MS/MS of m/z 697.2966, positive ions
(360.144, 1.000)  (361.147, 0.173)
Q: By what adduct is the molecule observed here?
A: [2M+Na]+
Q: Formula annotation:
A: C18H19N5O2
Q: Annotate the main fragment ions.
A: 360.144 C18H19N5NaO2+
Q: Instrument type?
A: Bruker timsTOF Pro 2
Q: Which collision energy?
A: 40 eV
Q: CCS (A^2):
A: 286.9
